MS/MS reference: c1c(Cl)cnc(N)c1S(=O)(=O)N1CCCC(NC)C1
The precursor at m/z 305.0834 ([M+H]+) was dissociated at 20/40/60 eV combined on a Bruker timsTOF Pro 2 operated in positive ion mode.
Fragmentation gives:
[82.066 11]
[84.082 35]
[92.038 10]
[99.996 19]
[111.996 3]
[127.007 57]
[139.006 4]
[190.969 13]
[202.968 3]
[219.995 22]
[274.042 100]
[305.084 94]
Collision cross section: 166.7
